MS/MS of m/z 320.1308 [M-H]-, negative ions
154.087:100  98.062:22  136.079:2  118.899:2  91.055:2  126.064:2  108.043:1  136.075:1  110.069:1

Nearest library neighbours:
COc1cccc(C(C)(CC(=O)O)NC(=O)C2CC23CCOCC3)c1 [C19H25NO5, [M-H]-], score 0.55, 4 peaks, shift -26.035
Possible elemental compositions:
C17H20FNO4 (+1.4 ppm), C15H25F2NS2 (-4.9 ppm), C12H23N3O5S (+7.0 ppm), C17H21ClFN3 (-8.5 ppm), C15H28ClNS2 (+9.1 ppm); 37 CHNOPSFCl formulas within 10 ppm
From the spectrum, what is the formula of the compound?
C17H20FNO4
Single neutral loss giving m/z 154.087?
C9H7FO2
Identify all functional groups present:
carboxylic acid; amide; benzene ring; aryl fluoride
Best-matching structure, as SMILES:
OC(=O)C(CNC(=O)C12CCCC1OCC2)c1ccc(F)cc1
Instrument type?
Bruker timsTOF Pro 2
Collision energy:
60 eV
CCS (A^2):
175.6
